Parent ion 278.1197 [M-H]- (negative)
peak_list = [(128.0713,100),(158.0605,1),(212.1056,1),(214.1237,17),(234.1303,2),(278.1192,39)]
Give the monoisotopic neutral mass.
279.1271
Possible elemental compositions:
C15H18FNO3 (-0.3 ppm), C10H19ClFN5O (+2.7 ppm), C12H19F2NO4 (-4.4 ppm), C13H15F2N5 (-9.2 ppm); 18 CHNOPSFCl formulas within 10 ppm
Formula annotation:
C15H18FNO3
Main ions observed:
214.1237 C14H16NO-; 128.0713 C6H10NO2-
Compound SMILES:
C1CCCN(C(=O)C(C)c2ccccc2F)C1C(=O)O
Which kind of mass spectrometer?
Bruker timsTOF Pro 2
CE:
20 eV
Collision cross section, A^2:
166.6
